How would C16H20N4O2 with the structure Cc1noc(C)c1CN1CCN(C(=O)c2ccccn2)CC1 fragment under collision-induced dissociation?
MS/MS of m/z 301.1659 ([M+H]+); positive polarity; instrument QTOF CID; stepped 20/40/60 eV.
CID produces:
[68.0497,35%] = C4H6N+; [78.0342,19%] = C5H4N+; [105.0456,11%] = C6H5N2+; [106.0296,8%] = C6H4NO+; [110.0608,79%] = C6H8NO+; [123.0922,2%] = C7H11N2+; [149.0716,44%] = C8H9N2O+; [174.1038,7%] = C10H12N3+;
[175.0868,2%] = C10H11N2O+; [190.0979,3%] = C10H12N3O+; [192.1139,100%] = C10H14N3O+; [301.1647,7%] = C16H21N4O2+
